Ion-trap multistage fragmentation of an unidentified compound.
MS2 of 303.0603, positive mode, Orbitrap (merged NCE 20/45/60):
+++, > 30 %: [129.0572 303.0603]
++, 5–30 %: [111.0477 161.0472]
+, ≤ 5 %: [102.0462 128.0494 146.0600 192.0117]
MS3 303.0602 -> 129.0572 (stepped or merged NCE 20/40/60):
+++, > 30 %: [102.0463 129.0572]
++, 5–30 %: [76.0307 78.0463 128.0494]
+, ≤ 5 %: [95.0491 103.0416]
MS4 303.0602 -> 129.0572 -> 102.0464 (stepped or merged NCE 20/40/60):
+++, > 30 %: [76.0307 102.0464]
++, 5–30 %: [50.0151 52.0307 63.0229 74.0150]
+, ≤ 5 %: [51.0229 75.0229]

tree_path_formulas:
C15H12FN2O2S+ -(C6H5FNO2S)-> C9H7N+ -(CHN)-> C8H6+
Adduct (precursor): [M+H]+
Proposed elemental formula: C15H11FN2O2S
Translate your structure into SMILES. O=S(=O)(Nc1cccc(F)c1)c1ccc2ncccc2c1
